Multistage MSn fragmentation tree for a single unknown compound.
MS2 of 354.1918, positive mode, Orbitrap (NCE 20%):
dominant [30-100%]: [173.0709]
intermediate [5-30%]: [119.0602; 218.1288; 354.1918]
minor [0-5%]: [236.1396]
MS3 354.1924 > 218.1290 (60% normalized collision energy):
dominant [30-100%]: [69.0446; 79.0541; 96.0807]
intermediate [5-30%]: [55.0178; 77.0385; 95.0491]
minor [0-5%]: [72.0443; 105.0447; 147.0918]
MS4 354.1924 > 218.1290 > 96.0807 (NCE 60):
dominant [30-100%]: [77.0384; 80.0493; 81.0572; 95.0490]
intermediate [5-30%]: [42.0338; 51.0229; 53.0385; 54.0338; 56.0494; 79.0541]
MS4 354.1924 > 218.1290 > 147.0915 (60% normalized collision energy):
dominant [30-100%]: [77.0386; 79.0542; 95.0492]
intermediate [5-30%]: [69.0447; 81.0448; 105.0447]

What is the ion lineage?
C19H24N5O2+ -(C7H8N2O)-> C12H16N3O+ -(C6H6N2O)-> C6H10N+
C19H24N5O2+ -(C7H8N2O)-> C12H16N3O+ -(C3H5NO)-> C9H11N2+
1. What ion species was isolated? [M+H]+
2. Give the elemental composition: C19H23N5O2
3. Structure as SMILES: O=C(CCn1ccc2cccnc21)NC1CC(Cn2cccn2)CC1O
